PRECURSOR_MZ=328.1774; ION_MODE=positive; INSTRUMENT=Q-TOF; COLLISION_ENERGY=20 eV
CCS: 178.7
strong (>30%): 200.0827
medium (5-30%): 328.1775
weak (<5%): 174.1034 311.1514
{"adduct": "[M+H]+", "neutral_mass": "327.1695", "precursor_ion": "C17H22N5O2+", "fragments": "311.1514 C17H19N4O2+, 200.0827 C11H10N3O+", "neutral_losses": "H3N (ammonia) to 311.1514", "formula": "C17H21N5O2", "rdbe": "10", "groups": "amide, pyridine, piperidine, pyrazole", "smiles": "CCc1c(C(=O)N2CCCC(C(N)=O)C2)cnn1-c1ccccn1"}
